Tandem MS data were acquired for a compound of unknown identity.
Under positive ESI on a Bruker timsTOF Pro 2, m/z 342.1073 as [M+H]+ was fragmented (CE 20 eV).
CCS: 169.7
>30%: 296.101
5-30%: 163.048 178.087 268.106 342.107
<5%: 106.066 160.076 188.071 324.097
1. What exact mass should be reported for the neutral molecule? 341.0987
2. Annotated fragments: 296.101 C14H13F3N3O+; 268.106 C13H13F3N3+; 178.087 C10H12NO2+; 163.048 C6H6F3N2+; 160.076 C10H10NO+
3. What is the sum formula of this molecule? C15H14F3N3O3
4. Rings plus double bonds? 9
5. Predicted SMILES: c1cn(C(C)C(=O)Nc2cccc(CC(=O)O)c2)nc1C(F)(F)F
